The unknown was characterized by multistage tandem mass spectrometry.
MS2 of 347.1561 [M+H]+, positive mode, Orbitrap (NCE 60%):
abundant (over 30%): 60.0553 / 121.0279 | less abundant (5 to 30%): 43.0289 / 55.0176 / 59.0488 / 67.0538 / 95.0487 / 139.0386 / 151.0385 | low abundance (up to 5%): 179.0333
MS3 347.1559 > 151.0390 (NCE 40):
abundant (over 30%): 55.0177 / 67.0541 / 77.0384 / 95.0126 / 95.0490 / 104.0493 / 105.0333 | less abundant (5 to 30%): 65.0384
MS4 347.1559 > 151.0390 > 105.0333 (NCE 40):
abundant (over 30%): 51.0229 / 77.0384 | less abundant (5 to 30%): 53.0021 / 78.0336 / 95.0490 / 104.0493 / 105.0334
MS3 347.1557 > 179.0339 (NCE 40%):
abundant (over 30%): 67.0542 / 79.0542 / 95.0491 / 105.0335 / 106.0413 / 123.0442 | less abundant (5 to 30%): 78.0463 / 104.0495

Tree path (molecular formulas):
C13H23N4O7+ -(C5H16N4O4)-> C8H7O3+ -(CH2O2)-> C7H5O+
C13H23N4O7+ -(C4H16N4O3)-> C9H7O4+
Chemical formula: C13H22N4O7
Ontology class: Organic acids and derivatives > Carboxylic acids and derivatives > Carboxylic acid derivatives
Proposed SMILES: COC(C(O)CO)C1OC(C(=O)O)=CC(N=C(N)N)C1NC(C)=O
Proper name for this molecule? Laninamivir
